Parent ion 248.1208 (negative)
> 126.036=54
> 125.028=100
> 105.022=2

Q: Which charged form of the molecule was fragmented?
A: [M-H]-
Q: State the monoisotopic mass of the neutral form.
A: 249.1277
Q: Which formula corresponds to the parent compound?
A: C13H16FN3O
Q: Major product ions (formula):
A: 126.036 C6H5FNO-, 125.028 C6H4FNO-
Q: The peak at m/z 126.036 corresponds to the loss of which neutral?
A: C7H10N2
Q: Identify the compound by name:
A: 4-fluoro-N-[(1H-imidazol-2-yl)methyl]-2-propoxyaniline
Q: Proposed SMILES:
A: CCCOc1cc(F)ccc1NCc1ncc[nH]1
Q: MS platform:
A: Bruker timsTOF Pro 2
Q: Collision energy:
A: 40 eV
Q: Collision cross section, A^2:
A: 157.3
